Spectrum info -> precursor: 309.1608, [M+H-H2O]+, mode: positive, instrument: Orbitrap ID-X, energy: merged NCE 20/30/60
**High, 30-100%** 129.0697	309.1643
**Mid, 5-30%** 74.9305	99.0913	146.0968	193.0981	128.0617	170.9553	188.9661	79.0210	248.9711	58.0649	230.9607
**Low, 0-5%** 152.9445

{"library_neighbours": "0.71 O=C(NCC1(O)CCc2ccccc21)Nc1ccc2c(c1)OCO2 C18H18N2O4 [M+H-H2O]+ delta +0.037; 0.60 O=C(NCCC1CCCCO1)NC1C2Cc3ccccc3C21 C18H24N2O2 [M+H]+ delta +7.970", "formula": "C19H22N2O3", "smiles": "CCOc1ccc(NC(=O)NCC2(O)Cc3ccccc3C2)cc1"}
